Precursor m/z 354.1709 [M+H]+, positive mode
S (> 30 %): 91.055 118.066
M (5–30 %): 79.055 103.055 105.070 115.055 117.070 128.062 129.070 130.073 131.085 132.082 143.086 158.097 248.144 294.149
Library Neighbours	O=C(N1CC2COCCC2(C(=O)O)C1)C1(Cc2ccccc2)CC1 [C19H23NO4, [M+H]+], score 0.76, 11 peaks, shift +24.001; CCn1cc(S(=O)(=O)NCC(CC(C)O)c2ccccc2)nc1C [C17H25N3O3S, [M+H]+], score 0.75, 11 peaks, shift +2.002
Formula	C21H23NO4
Smiles	C1CC(C(=O)O)(c2ccccc2)CCN1C(=O)C(OC)c1ccccc1
Instrument	Bruker timsTOF Pro 2
Collision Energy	60 eV
Ccs	180.4
